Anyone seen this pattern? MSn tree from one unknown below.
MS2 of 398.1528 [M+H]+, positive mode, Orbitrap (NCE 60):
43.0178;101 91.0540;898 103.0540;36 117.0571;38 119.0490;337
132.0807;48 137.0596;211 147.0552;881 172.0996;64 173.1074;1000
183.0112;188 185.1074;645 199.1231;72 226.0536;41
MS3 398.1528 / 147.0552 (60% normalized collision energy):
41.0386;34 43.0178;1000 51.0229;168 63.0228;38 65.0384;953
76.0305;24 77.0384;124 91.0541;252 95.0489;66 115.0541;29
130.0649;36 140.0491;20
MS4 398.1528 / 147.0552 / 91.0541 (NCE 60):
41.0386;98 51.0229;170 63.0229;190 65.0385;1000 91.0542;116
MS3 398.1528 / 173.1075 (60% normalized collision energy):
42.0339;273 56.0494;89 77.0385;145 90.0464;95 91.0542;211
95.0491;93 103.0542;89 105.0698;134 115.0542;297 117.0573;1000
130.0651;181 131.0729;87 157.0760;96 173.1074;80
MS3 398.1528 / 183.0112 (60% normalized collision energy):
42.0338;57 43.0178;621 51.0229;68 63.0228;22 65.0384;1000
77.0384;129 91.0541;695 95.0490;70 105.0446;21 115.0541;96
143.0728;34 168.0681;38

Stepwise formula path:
C21H24N3O3S+, minus C10H11NO3S gives C11H13N2+
C21H24N3O3S+, minus C13H17N3 gives C8H7O3S+
1. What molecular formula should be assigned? C21H23N3O3S
2. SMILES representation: CC(=O)c1ccc(S(=O)(=O)NCCn2nc(C)c(-c3ccccc3)c2C)cc1
